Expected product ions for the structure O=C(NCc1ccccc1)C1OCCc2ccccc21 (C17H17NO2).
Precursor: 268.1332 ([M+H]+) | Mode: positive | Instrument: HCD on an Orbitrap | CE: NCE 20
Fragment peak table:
{91.0541, 36%}; {133.0647, 100%}; {176.0708, 2%}; {223.1119, 13%}; {268.1334, 3%}
